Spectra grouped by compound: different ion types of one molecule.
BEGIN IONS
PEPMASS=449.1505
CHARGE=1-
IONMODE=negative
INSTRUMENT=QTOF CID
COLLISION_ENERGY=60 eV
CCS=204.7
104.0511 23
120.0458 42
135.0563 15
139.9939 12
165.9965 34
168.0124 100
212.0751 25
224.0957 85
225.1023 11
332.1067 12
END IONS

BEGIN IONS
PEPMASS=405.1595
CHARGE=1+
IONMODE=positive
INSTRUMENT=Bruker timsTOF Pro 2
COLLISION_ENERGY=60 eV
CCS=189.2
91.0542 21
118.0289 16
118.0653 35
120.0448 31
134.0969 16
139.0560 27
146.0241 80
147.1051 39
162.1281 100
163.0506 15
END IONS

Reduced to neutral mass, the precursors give 404.1523 from 449.1505 as [M+HCOO]-; 404.1522 from 405.1595 as [M+H]+.
Which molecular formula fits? C19H24N4O4S
Give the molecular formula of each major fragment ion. from the [M+H]+ precursor, 146.0241 C8H4NO2+, 120.0448 C7H6NO+, 118.0653 C8H8N+, 118.0289 C7H4NO+, 91.0542 C7H7+
Structure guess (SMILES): CCN(CC)S(=O)(=O)c1ccc(CNC(=O)c2cccc(NC(N)=O)c2)cc1
